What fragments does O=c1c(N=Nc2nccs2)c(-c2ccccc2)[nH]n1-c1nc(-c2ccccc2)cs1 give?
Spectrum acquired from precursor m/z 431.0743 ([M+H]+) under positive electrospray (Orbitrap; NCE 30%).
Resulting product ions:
(129.0333, 100)  (187.0324, 54)  (346.0753, 48)  (104.0493, 42)  (205.0430, 30)  (262.0684, 9)  (319.0773, 8)  (290.0745, 4)  (111.9964, 4)  (206.0270, 3)  (318.0697, 3)  (160.0214, 2)
